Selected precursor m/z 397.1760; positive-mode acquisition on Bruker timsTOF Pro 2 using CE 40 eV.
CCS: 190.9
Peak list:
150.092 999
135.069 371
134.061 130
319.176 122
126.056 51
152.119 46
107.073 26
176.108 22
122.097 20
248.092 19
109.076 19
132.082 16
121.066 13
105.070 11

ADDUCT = [M+H]+
FORMULA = C22H24N2O5
GROUPS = amide, lactam, phenol, methoxy, benzene ring
SMILES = c12ccc(O)cc1OCCN(C(=O)C1CC(=O)N(c3cc(C)ccc3OC)C1)C2
NAME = 4-(8-hydroxy-2,3,4,5-tetrahydro-1,4-benzoxazepine-4-carbonyl)-1-(2-methoxy-5-methylphenyl)pyrrolidin-2-one
